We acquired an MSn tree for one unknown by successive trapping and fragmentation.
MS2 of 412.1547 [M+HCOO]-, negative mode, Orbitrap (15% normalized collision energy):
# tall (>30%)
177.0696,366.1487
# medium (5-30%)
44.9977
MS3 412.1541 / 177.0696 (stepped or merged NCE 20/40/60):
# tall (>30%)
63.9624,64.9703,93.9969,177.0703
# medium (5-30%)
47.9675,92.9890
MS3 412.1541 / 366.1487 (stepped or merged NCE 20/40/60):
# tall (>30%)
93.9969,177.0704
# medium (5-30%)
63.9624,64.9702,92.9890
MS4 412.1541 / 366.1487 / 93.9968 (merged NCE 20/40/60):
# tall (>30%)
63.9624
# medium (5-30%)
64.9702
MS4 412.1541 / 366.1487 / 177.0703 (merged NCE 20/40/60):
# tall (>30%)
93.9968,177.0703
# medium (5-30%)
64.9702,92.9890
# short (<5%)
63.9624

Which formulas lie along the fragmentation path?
C18H26N3O6S-, minus C12H13NO4 gives C6H13N2O2S-
C18H26N3O6S-, minus CH2O2 gives C17H24N3O4S-, minus C16H20N2O2 gives CH4NO2S-
C18H26N3O6S-, minus CH2O2 gives C17H24N3O4S-, minus C11H11NO2 gives C6H13N2O2S-
- Give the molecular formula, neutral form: C17H25N3O4S
- Structural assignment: CNS(=O)(=O)C1CCN(C(=O)NC2COc3c(C)cccc3C2)CC1
